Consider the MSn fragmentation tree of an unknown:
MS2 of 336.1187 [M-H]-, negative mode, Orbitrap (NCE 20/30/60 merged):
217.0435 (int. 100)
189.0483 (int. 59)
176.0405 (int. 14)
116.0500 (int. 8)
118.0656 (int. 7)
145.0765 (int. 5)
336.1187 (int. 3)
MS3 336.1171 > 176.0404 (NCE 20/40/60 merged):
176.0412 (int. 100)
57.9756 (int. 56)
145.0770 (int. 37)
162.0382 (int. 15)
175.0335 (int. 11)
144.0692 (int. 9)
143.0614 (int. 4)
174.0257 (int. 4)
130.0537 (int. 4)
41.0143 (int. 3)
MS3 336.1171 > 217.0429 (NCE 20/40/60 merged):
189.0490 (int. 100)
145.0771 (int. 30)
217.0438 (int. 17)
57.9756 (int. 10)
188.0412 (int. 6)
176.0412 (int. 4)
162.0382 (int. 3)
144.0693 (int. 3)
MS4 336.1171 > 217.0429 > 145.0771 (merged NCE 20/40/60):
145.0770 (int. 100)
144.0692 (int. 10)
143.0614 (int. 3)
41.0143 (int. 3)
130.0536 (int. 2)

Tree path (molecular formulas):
C19H18N3OS- -(C10H10NO)-> C9H8N2S-
C19H18N3OS- -(C8H9N)-> C11H9N2OS- -(C2OS)-> C9H9N2-
FORMULA	C19H19N3OS
SMILES	Cc1cc2nc(SCC(=O)N3CCc4ccccc43)[nH]c2cc1C
